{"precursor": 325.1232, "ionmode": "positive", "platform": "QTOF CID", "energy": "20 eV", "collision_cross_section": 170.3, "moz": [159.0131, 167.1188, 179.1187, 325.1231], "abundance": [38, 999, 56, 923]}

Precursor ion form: [M+H]+
From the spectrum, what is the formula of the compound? C15H18ClFN4O
Which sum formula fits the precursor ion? C15H19ClFN4O+
Translate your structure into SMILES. Cn1ccnc1C1OCCCC1CNc1ncc(Cl)cc1F
